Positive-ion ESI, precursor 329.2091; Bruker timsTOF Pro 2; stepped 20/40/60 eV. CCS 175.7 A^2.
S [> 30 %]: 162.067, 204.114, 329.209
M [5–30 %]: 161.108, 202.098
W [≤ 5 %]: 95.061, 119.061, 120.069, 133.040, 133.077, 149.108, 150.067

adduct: [M+H]+
formula: C17H24N6O
precursor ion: C17H25N6O+
fragments: 204.114 C11H14N3O+; 202.098 C11H12N3O+; 162.067 C8H8N3O+
rdbe: 9
smiles: CN(Cc1cnn(C)c1)C(=O)NCc1ccc(N2CCCC2)nc1
name: 3-methyl-3-[(1-methyl-1H-pyrazol-4-yl)methyl]-1-{[6-(pyrrolidin-1-yl)pyridin-3-yl]methyl}urea
